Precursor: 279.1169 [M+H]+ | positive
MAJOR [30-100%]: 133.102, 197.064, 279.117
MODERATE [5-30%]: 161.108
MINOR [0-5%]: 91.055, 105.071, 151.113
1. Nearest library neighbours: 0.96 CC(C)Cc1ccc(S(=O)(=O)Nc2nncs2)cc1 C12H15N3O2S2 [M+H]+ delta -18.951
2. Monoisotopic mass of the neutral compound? 278.1089
3. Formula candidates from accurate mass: C14H18N2O2S (+2.6 ppm), C16H16F2O2 (-8.0 ppm), C16H19ClO2 (+8.1 ppm), C15H19O3P (+8.8 ppm); 28 CHNOPSFCl formulas within 10 ppm
4. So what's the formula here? C14H18N2O2S
5. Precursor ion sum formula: C14H19N2O2S+
6. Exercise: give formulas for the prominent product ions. 197.064 C10H13O2S+; 133.102 C10H13+
7. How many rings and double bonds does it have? 7
8. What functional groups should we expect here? benzene ring, imidazole
9. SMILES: Cc1nccn1S(=O)(=O)c1ccc(C(C)(C)C)cc1
10. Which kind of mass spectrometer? Bruker timsTOF Pro 2
11. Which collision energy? 20 eV
12. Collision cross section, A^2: 166.1
